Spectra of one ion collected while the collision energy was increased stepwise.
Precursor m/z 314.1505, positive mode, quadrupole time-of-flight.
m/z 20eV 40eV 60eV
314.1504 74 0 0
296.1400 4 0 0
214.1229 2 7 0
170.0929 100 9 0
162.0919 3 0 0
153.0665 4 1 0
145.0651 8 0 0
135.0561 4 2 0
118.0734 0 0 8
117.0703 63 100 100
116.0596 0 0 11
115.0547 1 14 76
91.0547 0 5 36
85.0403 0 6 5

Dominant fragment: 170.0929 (C7H12N3O2+) at low energy, 117.0703 (C9H9+) at high energy.
{"adduct": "[M+H]+", "formula": "C17H19N3O3", "smiles": "O=C(NC1COCC1Oc1cn[nH]c1)C1Cc2ccccc2C1", "name": "N-[(3S,4S)-4-(1H-pyrazol-4-yloxy)oxolan-3-yl]-2,3-dihydro-1H-indene-2-carboxamide"}
